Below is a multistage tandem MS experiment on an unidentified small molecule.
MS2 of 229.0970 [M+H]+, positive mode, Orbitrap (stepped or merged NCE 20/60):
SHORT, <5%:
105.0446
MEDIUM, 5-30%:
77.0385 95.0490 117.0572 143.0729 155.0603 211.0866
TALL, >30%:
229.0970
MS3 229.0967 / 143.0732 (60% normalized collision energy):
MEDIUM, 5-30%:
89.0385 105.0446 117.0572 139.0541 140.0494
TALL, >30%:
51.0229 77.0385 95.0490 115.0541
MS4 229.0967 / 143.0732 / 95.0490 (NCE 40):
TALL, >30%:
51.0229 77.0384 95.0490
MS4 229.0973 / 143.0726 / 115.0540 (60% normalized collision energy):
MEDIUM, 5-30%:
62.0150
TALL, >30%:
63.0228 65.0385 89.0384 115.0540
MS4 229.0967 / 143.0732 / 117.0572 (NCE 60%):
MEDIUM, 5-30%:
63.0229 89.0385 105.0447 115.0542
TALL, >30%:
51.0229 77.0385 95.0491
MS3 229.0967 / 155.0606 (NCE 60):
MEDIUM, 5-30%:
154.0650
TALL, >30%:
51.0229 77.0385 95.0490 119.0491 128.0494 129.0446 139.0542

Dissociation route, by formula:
C13H13N2O2+, minus C3H6O2 gives C10H7N2+
Q: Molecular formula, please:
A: C13H12N2O2
Q: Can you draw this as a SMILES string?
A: O=C(O)c1nn(-c2ccccc2)c2c1CCC2
